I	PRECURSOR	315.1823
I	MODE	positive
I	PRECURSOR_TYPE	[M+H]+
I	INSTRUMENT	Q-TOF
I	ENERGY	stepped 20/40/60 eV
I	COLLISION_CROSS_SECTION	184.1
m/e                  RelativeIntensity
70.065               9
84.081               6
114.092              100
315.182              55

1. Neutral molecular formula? C17H22N4O2
2. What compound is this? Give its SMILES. C(=O)(Nc1cnn(CCN2CCOCC2)c1)c1ccccc1C
